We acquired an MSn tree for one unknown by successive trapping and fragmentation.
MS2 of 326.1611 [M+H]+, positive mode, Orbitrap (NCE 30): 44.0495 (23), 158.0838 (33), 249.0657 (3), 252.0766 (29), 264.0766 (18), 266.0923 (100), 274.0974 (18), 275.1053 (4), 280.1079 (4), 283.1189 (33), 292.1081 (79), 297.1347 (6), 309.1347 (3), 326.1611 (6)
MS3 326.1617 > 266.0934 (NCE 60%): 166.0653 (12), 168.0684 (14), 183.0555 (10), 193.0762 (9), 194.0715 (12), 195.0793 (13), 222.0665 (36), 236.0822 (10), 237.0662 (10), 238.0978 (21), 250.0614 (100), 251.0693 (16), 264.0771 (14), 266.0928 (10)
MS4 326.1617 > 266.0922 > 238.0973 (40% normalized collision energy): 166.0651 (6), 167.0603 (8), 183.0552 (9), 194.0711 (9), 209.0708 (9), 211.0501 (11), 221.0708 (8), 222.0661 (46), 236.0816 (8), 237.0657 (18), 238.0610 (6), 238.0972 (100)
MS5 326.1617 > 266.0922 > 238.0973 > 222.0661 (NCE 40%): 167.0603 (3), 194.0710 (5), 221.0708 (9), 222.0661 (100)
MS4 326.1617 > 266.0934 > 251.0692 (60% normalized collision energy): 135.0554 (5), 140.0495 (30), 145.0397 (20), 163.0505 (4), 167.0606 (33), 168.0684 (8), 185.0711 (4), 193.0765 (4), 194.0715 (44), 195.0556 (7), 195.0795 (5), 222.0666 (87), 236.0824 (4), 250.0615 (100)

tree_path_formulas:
C17H20N5O2+ -(C2H8N2)-> C15H12N3O2+ -(CO)-> C14H12N3O+ -(CH4)-> C13H8N3O+
C17H20N5O2+ -(C2H8N2)-> C15H12N3O2+ -(CH3)-> C14H9N3O2+
{"formula": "C17H19N5O2", "smiles": "NCCNc1ccc(NCCN)c2c1C(=O)c1ccncc1C2=O", "name": "Pixantrone"}
